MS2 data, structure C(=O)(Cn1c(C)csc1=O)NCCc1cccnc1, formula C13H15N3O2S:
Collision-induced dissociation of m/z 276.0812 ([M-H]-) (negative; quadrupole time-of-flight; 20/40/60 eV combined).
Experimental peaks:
strong, over 30%: m/z 94.030; 128.017; 276.082
medium, 5 to 30%: m/z 70.995
weak, up to 5%: m/z 92.050
